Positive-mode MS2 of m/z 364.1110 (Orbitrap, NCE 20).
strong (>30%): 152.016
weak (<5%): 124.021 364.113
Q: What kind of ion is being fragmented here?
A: [M+H]+
Q: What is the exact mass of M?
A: 363.1041
Q: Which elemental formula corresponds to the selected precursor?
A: C20H18N3O2S+
Q: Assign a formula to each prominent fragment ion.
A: 152.016 C7H6NOS+
Q: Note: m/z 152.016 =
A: C7H6NOS+
Q: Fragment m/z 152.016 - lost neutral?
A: C13H12N2O
Q: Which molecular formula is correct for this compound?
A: C20H17N3O2S
Q: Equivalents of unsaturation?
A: 14
Q: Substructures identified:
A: amide; thioether; benzene ring; pyridine
Q: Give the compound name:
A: N'-(3-phenoxybenzylidene)-2-(2-pyridinylsulfanyl)acetohydrazide
Q: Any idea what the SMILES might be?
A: C(Sc1ccccn1)C(=O)NN=Cc1cccc(Oc2ccccc2)c1
